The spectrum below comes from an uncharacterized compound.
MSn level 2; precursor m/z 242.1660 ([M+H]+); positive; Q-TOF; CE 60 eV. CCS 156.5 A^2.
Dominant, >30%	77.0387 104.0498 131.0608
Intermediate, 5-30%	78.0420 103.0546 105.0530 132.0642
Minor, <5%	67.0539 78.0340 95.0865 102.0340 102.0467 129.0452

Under [M+H]+, neutral M equals 242.1660 - 1.0073 = 241.1587 Da.
10 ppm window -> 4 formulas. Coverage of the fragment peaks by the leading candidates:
C12H20FN3O -1.3 ppm, 43%
C15H19N3 +3.4 ppm, 91%
C14H24ClN -4.2 ppm, 0%
C15H19N3 was retained as the molecular formula: +3.4 ppm, RDBE 8, best fragment agreement.
So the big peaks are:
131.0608 C8H7N2+, loss of C7H13N
102.0340 C7H4N+, loss of C8H16N2
77.0387 C6H5+, loss of C9H15N3; phenyl
Putative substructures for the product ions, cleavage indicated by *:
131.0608 *Cc1n[nH]c2ccccc12
What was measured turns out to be c1ccc2c(CN3CCCC3C3CC3)n[nH]c2c1, i.e. C15H19N3.
